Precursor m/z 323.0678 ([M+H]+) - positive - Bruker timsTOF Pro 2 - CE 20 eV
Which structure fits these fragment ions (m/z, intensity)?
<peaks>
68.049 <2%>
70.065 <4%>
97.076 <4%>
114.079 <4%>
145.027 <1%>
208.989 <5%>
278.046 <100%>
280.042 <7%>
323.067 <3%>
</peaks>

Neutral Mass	322.0599
Precursor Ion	C12H14F3N2O3S+
Fragments	278.046 C11H11F3NO2S+, 208.989 C7H4F3O2S+, 114.079 C5H10N2O+
Neutral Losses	CH3NO (formamide (or NH3 + CO)) to 278.046
Formula	C12H13F3N2O3S
Rdbe	6
Groups	amide; sulfonamide; benzene ring; trifluoromethyl
Smiles	C=CCN(CC(N)=O)S(=O)(=O)c1cccc(C(F)(F)F)c1
